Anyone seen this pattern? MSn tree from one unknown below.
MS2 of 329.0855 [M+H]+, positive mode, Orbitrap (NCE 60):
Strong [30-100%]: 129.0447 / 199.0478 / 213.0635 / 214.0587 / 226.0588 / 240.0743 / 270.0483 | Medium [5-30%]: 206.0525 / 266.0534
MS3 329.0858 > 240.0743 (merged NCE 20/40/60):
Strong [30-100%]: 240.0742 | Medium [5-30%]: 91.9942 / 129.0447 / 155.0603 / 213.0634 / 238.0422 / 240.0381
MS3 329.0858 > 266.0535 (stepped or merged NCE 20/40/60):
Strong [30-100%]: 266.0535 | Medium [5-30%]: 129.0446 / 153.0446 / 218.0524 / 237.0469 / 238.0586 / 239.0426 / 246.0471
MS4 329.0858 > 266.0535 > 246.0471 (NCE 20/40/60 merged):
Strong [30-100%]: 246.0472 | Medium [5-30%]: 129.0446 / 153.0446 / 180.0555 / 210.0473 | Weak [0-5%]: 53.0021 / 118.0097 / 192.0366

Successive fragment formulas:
C13H12F3N4O3+ -(C2H3NO3)-> C11H9F3N3+
C13H12F3N4O3+ -(CH5NO2)-> C12H7F3N3O+ -(FH)-> C12H6F2N3O+
{"formula": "C13H11F3N4O3", "name": "3-carbamoyl-2-{[2-(trifluoromethyl)quinazolin-4-yl]amino}propanoic acid", "smiles": "c1ccc2c(NC(CC(N)=O)C(=O)O)nc(C(F)(F)F)nc2c1"}
